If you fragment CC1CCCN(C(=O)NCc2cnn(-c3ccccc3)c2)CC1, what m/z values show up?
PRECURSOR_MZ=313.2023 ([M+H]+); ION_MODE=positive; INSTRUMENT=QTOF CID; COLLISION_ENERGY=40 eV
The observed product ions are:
n|mz|INTENSITY|assignment
1|84.081|29|C5H10N+
2|114.128|28|C7H16N+
3|117.058|32|
4|128.050|41|C9H6N+
5|130.066|107|
6|140.051|23|C10H6N+
7|140.108|77|C8H14NO+
8|145.077|179|C9H9N2+
9|156.069|21|C10H8N2+
10|157.077|817|C10H9N2+
11|200.082|1000|C11H10N3O+
